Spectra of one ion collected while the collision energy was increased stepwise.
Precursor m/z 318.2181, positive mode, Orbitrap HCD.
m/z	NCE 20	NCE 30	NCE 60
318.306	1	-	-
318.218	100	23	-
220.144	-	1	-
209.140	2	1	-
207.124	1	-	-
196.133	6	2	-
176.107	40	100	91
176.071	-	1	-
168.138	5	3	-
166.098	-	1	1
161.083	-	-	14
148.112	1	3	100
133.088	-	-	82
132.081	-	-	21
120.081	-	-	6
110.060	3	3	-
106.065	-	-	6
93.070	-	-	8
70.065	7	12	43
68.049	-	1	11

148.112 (C10H14N+) becomes the base peak at high energy, while 318.218 (C18H28N3O2+) holds that role at low energy.
Precursor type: [M+H]+
Annotated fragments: 176.107 C11H14NO+; 161.083 C10H11NO+; 148.112 C10H14N+; 133.088 C9H11N+; 132.081 C9H10N+; 70.065 C4H8N+; 68.049 C4H6N+
Formula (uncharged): C18H27N3O2
Structure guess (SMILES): CCc1nc(C(C)C)ccc1C(=O)N1CCCN(C(C)=O)CC1
